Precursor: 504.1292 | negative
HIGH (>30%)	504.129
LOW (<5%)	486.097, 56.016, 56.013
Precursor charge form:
[M-H]-
Neutral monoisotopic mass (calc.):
505.1384
Give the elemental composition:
C26H21F2N5O2S
Which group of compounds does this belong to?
Phenylbenzimidazoles
Putative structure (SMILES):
Cn1cc(-c2ccc3c(c2)ncn3-c2cc(NS(=O)(=O)C3CC3)cc(-c3ccc(F)cc3F)c2)cn1
MS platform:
Orbitrap ID-X
CE:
NCE 20%
